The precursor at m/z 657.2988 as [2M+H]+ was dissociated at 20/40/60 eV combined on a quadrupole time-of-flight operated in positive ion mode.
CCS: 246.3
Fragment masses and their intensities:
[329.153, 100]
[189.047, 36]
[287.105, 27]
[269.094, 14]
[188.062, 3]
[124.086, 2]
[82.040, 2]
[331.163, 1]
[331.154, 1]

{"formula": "C16H17FN6O", "smiles": "CC(C)n1cnnc1CNC(=O)c1ccn(-c2cccc(F)c2)n1"}
